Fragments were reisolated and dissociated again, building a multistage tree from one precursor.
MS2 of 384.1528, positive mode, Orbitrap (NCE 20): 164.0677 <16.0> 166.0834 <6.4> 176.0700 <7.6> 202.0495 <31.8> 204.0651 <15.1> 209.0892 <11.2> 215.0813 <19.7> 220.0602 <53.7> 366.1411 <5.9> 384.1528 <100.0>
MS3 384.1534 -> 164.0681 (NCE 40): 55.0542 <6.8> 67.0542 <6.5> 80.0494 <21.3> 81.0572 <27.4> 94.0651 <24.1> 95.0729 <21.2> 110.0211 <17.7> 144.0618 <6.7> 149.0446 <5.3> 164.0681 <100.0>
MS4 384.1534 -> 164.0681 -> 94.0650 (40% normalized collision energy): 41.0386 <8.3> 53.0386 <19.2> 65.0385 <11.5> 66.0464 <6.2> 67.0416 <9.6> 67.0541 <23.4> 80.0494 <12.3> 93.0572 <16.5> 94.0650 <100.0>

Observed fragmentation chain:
C18H21F3N3O3+ -(C11H12N2O3)-> C7H9F3N+ -(CHF3)-> C6H8N+
adduct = [M+H]+
formula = C18H20F3N3O3
smiles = COc1ccc(-c2ocnc2C(=O)NCC2CCN(CC(F)(F)F)C2)cc1
